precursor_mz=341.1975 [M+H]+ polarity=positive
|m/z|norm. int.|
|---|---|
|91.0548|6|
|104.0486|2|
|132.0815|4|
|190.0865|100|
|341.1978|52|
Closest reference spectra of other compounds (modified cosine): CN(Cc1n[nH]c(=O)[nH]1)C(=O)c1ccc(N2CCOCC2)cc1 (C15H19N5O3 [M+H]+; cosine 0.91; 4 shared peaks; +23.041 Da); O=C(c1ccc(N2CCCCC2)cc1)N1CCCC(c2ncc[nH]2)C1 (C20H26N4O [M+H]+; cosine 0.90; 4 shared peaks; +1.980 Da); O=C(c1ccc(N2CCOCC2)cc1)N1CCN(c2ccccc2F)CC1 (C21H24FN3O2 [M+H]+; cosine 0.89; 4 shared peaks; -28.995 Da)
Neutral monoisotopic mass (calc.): 340.1899
Formula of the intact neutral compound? C19H24N4O2
Which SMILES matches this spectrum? O=C(NC1CCCC1n1ccnc1)c1ccc(N2CCOCC2)cc1
Instrument: Bruker timsTOF Pro 2
Energy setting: 20/40/60 eV combined
CCS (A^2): 189.9
